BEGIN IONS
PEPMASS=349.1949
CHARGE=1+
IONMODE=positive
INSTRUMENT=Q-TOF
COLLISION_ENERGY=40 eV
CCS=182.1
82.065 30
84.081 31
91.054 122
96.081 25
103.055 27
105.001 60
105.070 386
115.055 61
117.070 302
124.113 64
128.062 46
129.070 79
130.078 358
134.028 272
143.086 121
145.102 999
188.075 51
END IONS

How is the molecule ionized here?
[M+H]+
State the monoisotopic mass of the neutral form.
348.1871
Assign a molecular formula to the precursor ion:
C19H29N2O2S+
Propose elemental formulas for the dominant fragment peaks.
145.102 C11H13+; 134.028 C4H8NO2S+; 130.078 C10H10+; 117.070 C9H9+; 105.070 C8H9+
Deduce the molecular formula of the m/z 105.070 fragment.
C8H9+
m/z 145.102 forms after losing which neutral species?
C8H16N2O2S
Informative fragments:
91.054 = benzyl/tropylium
So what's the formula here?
C19H28N2O2S
What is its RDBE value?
7
What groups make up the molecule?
secondary amine, sulfonamide, benzene ring, piperidine
Molecular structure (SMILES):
Cc1ccccc1C1CC(NC2CCN(S(=O)(=O)C3CC3)CC2)C1
